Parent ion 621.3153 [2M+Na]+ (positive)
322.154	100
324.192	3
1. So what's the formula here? C17H21N3O2
2. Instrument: Bruker timsTOF Pro 2
3. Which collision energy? 40 eV
4. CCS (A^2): 267.0
